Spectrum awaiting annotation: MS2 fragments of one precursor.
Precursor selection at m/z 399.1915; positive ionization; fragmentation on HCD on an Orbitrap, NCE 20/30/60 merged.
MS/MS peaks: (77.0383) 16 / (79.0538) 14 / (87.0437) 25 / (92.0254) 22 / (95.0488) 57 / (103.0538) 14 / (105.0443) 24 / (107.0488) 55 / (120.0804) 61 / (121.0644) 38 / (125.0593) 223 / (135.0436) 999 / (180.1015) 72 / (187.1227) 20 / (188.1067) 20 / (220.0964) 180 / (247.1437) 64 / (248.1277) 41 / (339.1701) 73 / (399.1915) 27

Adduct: [M+H]+
Neutral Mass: 398.1842
Precursor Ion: C22H27N2O5+
Fragments: 339.1701 C20H23N2O3+, 247.1437 C14H19N2O2+, 220.0964 C12H14NO3+, 180.1015 C10H14NO2+, 135.0436 C8H7O2+
Diagnostic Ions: 135.0436 = methylenedioxybenzyl or methoxybenzoyl, 120.0804 = phenylalanine immonium
Formula: C22H26N2O5
Rdbe: 11
Groups: ester, amide, methoxy, benzene ring
Smiles: O=C(OC)C(Cc1ccccc1)NC(=O)CCCNC(=O)c1cccc(OC)c1
